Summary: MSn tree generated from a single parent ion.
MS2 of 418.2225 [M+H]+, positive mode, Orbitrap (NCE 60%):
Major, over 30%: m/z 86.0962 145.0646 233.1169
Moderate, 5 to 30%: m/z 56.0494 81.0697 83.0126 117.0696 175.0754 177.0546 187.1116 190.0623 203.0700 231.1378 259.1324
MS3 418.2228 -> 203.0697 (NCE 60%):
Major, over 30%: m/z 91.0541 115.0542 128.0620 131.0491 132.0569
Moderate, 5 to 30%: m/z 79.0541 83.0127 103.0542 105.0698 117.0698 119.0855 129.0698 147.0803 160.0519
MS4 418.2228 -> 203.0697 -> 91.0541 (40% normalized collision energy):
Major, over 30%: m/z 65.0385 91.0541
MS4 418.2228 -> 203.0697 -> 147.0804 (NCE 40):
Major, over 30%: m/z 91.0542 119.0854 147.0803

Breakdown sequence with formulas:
C23H32NO6+ -(C11H21NO3)-> C12H11O3+ -(C2O2)-> C10H11O+
Anyone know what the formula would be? C23H31NO6. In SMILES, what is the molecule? CCCCc1cc(=O)oc2c(C)c(OC(C)C(=O)NC(CC(C)C)C(=O)O)ccc12. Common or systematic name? EiM07-16987.
